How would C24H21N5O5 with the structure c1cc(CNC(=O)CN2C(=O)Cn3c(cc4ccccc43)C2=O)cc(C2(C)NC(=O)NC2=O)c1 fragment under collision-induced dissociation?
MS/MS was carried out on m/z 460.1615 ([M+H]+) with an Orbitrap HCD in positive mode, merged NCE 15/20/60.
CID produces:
(130.065,64)
(132.080,20)
(144.044,5)
(185.071,66)
(203.081,7)
(213.066,14)
(231.076,17)
(241.061,100)
